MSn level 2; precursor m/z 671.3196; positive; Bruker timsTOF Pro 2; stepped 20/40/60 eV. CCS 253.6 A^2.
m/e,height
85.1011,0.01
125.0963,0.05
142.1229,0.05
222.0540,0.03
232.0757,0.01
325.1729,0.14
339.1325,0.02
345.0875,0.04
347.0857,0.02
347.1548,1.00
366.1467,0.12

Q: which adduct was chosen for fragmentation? [2M+Na]+
Neutral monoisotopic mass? 324.1649
Formula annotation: C17H22F2N2O2
What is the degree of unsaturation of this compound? 7
Translate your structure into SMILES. CC1(C)C(NC(=O)NCCc2cccc(F)c2F)C2CCOC21
Name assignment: 1-[2-(2,3-difluorophenyl)ethyl]-3-{7,7-dimethyl-2-oxabicyclo[3.2.0]heptan-6-yl}urea
